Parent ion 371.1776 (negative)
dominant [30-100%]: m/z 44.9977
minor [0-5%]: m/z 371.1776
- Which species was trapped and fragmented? [M+HCOO]-
- Which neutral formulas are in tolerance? C20H23FN2O (-0.1 ppm), C23H22N2 (+3.4 ppm), C13H20F2N8 (+4.6 ppm), C12H30N4O2S2 (-5.0 ppm); 14 CHNOPSFCl formulas within 5 ppm
- Determine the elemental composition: C20H23FN2O
- Molecular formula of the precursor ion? C21H24FN2O3-
- Rings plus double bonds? 10
- Please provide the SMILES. C1CC1(CNC(=O)NCCCc1ccccc1)c1ccc(F)cc1
- Instrument: Orbitrap ID-X
- Which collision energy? NCE 15%
